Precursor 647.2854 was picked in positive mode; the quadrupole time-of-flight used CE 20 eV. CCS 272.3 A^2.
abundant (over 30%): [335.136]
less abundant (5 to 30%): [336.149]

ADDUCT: [2M+Na]+
FORMULA: C18H20N2O3
FRAGMENTS: 335.136 C18H20N2NaO3+
